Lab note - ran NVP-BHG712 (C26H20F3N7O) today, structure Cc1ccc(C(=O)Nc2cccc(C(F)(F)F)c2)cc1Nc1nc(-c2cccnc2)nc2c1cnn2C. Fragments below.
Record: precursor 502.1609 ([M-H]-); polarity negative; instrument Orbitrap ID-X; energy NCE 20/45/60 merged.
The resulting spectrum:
Tall, above 30% of base peak:
160.0378; 341.1144; 502.1593
Medium, 5-30%:
225.0893
Short, below 5%:
65.0142; 155.0613; 274.1092; 298.0862; 314.1045; 315.1355; 318.0849; 342.0839
